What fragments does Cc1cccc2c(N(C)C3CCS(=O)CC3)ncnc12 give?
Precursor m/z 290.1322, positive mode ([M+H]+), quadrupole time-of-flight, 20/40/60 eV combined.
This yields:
290.1330	100.0 <C15H20N3OS+>
174.1033	81.0 <C10H12N3+>
172.0876	8.7 <C10H10N3+>
159.0845	3.1
157.0767	2.3 <C10H9N2+>
157.0643	2.8
145.0766	5.7 <C9H9N2+>
143.0609	5.1 <C9H7N2+>
132.0701	3.3
118.0662	2.9
117.0377	42.6 <C5H9OS+>
116.0500	2.3
99.0268	4.4 <C5H7S+>
89.0063	5.7 <C3H5OS+>
